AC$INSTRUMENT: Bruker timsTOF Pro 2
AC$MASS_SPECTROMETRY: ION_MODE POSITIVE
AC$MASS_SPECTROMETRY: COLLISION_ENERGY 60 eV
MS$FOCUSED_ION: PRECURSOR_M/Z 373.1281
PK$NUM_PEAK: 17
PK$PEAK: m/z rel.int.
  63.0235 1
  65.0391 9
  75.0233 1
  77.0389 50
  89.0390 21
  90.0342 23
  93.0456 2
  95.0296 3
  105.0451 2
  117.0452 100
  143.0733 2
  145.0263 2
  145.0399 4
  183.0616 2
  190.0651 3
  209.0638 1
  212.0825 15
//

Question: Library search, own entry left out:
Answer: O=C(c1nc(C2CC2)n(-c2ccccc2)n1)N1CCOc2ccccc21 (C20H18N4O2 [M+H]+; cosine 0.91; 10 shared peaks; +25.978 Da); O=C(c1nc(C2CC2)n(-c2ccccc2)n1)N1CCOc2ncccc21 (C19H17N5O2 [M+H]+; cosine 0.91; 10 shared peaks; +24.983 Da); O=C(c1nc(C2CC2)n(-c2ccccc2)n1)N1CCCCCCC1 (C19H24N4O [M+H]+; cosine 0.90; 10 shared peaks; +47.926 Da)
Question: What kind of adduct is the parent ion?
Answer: [M+H]+
Question: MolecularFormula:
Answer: C19H15F3N4O
Question: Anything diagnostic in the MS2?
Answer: 77.0389 = phenyl
Question: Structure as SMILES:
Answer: O=C(Nc1ccccc1C(F)(F)F)c1nc(C2CC2)n(-c2ccccc2)n1
